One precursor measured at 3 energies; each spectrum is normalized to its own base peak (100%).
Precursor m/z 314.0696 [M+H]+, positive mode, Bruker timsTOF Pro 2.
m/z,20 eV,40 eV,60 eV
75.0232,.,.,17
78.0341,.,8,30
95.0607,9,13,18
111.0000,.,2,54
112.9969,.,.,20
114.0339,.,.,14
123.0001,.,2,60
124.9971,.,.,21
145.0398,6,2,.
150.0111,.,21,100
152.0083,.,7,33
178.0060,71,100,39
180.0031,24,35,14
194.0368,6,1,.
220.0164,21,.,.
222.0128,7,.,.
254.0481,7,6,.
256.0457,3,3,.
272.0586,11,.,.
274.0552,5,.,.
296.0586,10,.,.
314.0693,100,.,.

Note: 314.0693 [C16H13ClN3O2+] is the top peak at low CE, replaced by 150.0111 [C8H5ClN+] once the energy is high.
{"fragments": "272.0586 C14H11ClN3O+; 220.0164 C11H7ClNO2+; 178.0060 C9H5ClNO+; 150.0111 C8H5ClN+; 111.0000 C6H4Cl+; 95.0607 C5H7N2+; 78.0341 C5H4N+; 75.0232 C6H3+", "formula": "C16H12ClN3O2", "smiles": "Clc1ccccc1-c1noc(C)c1C(=O)Nc1ccccn1"}
